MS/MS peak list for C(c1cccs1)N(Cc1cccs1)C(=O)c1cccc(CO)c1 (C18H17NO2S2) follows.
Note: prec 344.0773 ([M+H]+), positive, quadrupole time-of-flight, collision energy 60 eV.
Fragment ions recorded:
mz 89.0391 intensity 128, mz 97.0111 intensity 999, mz 135.0443 intensity 51
